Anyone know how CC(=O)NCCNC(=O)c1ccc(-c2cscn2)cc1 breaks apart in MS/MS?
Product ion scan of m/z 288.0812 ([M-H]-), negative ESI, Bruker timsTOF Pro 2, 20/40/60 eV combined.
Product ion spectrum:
160.022 = 195
203.028 = 51
246.071 = 999
288.081 = 720
